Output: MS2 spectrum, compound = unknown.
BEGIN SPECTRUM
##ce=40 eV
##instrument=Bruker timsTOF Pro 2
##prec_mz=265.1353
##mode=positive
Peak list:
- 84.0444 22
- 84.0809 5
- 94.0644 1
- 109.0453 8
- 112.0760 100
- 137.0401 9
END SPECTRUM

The [M+H]+ assignment implies a neutral mass of 265.1353 - 1.0073 = 264.1280 Da.
Within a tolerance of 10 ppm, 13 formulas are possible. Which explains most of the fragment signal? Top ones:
C7H17FN8S -0.3 ppm, 100%
C14H17FN2O2 +2.3 ppm, 100%
C17H16N2O +6.7 ppm, 95%
C7H14F2N8O +8.2 ppm, 100%
Fragment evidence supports C14H17FN2O2 and C7H17FN8S equally; accepted formula C14H17FN2O2 at +2.3 ppm with RDBE 7.
Assign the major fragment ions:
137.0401 C8H6FO+, loss of C6H12N2O
112.0760 C6H10NO+, loss of C8H8FNO
109.0453 C7H6F+, loss of C7H12N2O2; fluorobenzyl
84.0809 C5H10N+, loss of C9H8FNO2
84.0444 C4H6NO+, loss of C10H12FNO
Interpreted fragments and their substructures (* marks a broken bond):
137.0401 *C(=O)c1ccc(C)c(F)c1
112.0760 *C1CC(=O)N(CC)C1
109.0453 *c1ccc(C)c(F)c1
What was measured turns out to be CCN1CC(NC(=O)c2ccc(C)c(F)c2)CC1=O, i.e. C14H17FN2O2.
Record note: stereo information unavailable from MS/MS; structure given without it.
